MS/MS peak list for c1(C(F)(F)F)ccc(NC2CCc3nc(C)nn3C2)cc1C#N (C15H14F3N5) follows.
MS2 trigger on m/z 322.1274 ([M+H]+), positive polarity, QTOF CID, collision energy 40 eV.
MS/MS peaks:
205.0575:100[C11H7F2N2+] 136.0873:59[C7H10N3+] 262.1091:40[C15H12N5+] 302.1217:36[C15H14F2N5+] 110.0717:35[C5H8N3+] 199.0669:23[C12H8FN2+] 134.0716:20[C7H8N3+] 179.0493:20 225.0639:18[C11H8F3N2+] 282.1147:13[C15H13FN5+] 185.0514:13[C11H6FN2+] 173.0514:12[C10H6FN2+] 221.0825:12[C13H9N4+] 193.0740:10 194.0723:9 192.0678:9 98.0716:9[C4H8N3+] 122.0715:9[C6H8N3+] 155.0607:8[C10H7N2+] 322.1275:8[C15H15F3N5+]
CCS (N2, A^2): 173.1
